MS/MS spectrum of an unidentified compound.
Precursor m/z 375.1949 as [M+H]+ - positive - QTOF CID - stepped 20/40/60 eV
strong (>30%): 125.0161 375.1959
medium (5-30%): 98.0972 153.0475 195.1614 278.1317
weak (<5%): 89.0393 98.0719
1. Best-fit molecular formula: C20H27ClN4O
2. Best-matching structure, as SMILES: Cc1nc(C)n(CC2CCCN(C(=O)C(C)Cc3ccccc3Cl)C2)n1
